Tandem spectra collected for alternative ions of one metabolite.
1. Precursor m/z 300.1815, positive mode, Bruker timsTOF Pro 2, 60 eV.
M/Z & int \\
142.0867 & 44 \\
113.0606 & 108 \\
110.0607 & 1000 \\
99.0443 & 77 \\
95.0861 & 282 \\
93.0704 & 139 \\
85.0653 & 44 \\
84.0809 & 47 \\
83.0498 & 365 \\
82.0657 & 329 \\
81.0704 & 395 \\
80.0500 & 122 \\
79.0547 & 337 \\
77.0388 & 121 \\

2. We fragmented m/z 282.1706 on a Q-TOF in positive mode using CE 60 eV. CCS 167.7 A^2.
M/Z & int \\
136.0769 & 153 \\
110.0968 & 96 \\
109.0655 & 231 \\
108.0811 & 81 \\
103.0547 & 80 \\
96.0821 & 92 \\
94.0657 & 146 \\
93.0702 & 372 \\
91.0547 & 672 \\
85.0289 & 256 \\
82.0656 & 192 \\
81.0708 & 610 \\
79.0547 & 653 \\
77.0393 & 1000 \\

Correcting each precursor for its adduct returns 299.1742 from 300.1815 as [M+H]+; 299.1739 from 282.1706 as [M+H-H2O]+.
Q: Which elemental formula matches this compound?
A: C15H25NO5
Q: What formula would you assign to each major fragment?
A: from the [M+H]+ precursor, 110.0607 C6H8NO+, 83.0498 C5H7O+, 82.0657 C5H8N+, 81.0704 C6H9+, 79.0547 C6H7+
Q: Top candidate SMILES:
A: COCC1(C(=O)O)CCN(C(=O)CCC2CCC(C)O2)C1
Q: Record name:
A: 3-(methoxymethyl)-1-[3-(5-methyloxolan-2-yl)propanoyl]pyrrolidine-3-carboxylic acid
